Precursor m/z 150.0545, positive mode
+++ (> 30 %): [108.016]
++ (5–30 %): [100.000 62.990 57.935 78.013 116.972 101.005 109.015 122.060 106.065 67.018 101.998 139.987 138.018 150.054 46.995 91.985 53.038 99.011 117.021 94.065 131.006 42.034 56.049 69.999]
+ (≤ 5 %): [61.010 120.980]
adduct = [M+H-H2O]+
formula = C8H9NO3
fragments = 122.060 C7H8NO+; 106.065 C7H8N+; 94.065 C6H8N+
neutral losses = CO (carbon monoxide) to 122.060; CO2 (carbon dioxide) to 106.065
smiles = Cc1cc(=O)c(C(=O)O)cn1C
instrument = Orbitrap ID-X
collision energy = merged NCE 20/30/60
